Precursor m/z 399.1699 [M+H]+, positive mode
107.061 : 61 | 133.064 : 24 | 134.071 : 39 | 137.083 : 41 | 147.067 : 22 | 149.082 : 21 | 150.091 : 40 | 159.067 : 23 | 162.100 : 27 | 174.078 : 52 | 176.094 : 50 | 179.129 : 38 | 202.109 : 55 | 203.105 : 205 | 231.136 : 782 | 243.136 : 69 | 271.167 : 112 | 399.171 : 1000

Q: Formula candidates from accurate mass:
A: C25H22N2O3 (-1.1 ppm), C20H23ClN6O (+1.1 ppm), C14H28Cl2N6O3 (+6.6 ppm); 121 CHNOPSFCl formulas within 10 ppm
Q: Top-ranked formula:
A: C20H23ClN6O
Q: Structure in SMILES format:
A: CCn1c(CCc2cncnc2)nnc1N1CCC(Oc2ccccc2Cl)C1
Q: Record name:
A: 5-(2-{5-[3-(2-chlorophenoxy)pyrrolidin-1-yl]-4-ethyl-4H-1,2,4-triazol-3-yl}ethyl)pyrimidine
Q: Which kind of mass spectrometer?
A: Bruker timsTOF Pro 2
Q: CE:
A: stepped 20/40/60 eV
Q: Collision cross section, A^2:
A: 189.3
